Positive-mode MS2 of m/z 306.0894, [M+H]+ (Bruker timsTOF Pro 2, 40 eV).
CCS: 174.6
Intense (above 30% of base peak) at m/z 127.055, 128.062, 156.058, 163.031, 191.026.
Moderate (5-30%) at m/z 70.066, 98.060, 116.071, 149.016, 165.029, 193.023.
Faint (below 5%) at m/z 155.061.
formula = C16H16ClNO3
smiles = O=C(O)C1CCN(C(=O)C2C3Cc4cc(Cl)ccc4C32)C1
